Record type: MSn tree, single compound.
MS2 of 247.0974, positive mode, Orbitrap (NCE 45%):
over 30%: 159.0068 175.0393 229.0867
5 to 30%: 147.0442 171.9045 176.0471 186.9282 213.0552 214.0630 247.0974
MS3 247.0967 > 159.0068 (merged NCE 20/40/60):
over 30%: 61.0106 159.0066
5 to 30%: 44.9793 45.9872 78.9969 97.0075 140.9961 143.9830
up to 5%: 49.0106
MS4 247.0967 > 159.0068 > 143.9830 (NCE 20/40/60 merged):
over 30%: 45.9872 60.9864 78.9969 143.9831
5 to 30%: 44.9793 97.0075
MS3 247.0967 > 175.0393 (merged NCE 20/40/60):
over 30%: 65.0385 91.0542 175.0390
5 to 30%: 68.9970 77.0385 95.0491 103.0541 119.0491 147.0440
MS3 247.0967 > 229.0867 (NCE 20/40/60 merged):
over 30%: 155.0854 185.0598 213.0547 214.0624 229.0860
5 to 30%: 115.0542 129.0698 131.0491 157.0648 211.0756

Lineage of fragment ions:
C14H15O4+ -(C5H12O)-> C9H3O3+
C14H15O4+ -(C4H8O)-> C10H7O3+
C14H15O4+ -(H2O)-> C14H13O3+
1. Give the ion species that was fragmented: [M+H]+
2. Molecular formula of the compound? C14H14O4
3. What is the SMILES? CC(C)(O)C1Cc2cc3ccc(=O)oc3cc2O1
4. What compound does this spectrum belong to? Marmesin
